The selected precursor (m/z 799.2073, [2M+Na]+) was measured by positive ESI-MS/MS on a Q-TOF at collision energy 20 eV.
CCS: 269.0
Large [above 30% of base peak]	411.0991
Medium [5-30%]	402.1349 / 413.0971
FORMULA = C19H20N2O5S
